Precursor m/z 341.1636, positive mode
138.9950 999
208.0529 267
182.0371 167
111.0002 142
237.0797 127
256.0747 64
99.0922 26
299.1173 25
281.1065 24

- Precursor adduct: [M+H]+
- Formula: C17H25ClN2O3
- Determine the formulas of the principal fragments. 237.0797 C12H14ClN2O+, 208.0529 C11H11ClNO+, 182.0371 C9H9ClNO+, 138.9950 C7H4ClO+, 111.0002 C6H4Cl+
- Hydrogen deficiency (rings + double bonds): 6
- Best-matching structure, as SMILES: CC(C)OCC(O)CN1CCN(C(=O)c2cccc(Cl)c2)CC1
- Instrument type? Bruker timsTOF Pro 2
- Which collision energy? 40 eV
- Collision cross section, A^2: 186.6
